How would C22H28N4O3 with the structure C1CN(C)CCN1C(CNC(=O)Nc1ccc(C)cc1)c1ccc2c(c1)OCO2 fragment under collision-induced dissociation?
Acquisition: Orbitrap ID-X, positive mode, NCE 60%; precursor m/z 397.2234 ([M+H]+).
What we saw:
106.0648:999[C7H8N+] 134.0597:901[C8H8NO+] 164.0703:795[C9H10NO2+]
